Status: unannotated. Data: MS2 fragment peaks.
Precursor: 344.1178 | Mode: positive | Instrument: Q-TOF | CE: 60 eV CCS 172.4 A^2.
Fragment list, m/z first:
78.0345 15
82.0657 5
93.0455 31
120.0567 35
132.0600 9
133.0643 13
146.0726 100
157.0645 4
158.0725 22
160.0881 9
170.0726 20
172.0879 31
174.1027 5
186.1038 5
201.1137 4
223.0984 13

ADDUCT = [M+H]+
NEUTRAL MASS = 343.1103
FRAGMENTS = 172.0879 C10H10N3+, 146.0726 C8H8N3+, 120.0567 C6H6N3+
FORMULA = C16H17N5O2S
RDBE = 11
SMILES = c1(C2CCCN(S(=O)(=O)c3ccccn3)C2)nnc2ccccn12
NAME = 2-[(3-{[1,2,4]triazolo[4,3-a]pyridin-3-yl}piperidin-1-yl)sulfonyl]pyridine
